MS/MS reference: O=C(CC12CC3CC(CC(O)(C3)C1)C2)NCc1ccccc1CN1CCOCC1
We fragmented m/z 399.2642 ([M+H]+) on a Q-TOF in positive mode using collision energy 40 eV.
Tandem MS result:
**LARGE (>30%)** 399.265, 312.197, 120.082
**MEDIUM (5-30%)** 381.255, 190.124, 151.113, 105.071
**SMALL (<5%)** 294.186, 207.150, 165.128, 93.071
